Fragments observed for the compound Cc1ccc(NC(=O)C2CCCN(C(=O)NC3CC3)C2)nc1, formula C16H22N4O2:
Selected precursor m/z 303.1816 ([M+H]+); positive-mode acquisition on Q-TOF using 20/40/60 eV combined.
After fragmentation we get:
strong (>30%): 92.050 [C6H6N+] 135.056 [C7H7N2O+] 195.113 [C10H15N2O2+] 246.124 [C13H16N3O2+] 303.182 [C16H23N4O2+]
medium (5-30%): 84.081 [C5H10N+] 94.065 [C6H8N+] 109.076 [C6H9N2+] 112.076 [C6H10NO+] 121.076 [C7H9N2+] 202.134 [C12H16N3+] 220.145 [C12H18N3O+]
weak (<5%): 65.039 [C5H5+] 67.054 [C5H7+] 82.065 [C5H8N+] 110.068 133.076 [C8H9N2+] 161.071 [C9H9N2O+] 167.118 [C9H15N2O+]
